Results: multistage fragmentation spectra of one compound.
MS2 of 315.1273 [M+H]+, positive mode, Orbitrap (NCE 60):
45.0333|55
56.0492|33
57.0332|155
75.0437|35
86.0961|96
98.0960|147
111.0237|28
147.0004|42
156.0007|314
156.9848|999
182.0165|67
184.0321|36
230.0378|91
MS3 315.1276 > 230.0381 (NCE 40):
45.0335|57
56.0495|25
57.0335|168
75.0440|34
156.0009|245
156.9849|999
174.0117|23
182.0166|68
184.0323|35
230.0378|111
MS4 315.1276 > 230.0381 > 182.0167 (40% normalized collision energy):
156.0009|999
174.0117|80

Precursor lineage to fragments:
C15H21ClFN2O2+ -(C5H11N)-> C10H10ClFNO2+ -(CH4O2)-> C9H6ClFN+
{"formula": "C15H20ClFN2O2", "smiles": "OCC(CN1CCCCC1)NC(=O)c1cc(F)cc(Cl)c1"}
